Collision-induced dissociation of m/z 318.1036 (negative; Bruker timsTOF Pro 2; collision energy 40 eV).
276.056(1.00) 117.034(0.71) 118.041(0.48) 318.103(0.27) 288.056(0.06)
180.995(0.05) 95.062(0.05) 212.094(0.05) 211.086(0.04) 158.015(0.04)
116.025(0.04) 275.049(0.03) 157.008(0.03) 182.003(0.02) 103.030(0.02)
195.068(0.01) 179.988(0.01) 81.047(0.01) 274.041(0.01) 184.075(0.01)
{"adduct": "[M-H]-", "candidate_formulas": "C22H13N3 (-0.2 ppm), C14H17N5O2S (+1.8 ppm), C12H16F3N5S (+9.5 ppm); 53 CHNOPSFCl formulas within 10 ppm", "formula": "C14H17N5O2S", "fragments": "288.056 C12H10N5O2S-, 276.056 C11H10N5O2S-, 118.041 C6H4N3-", "smiles": "Cc1nn(C(C)C)c(C)c1S(=O)(=O)Nc1ccnc(C#N)c1"}
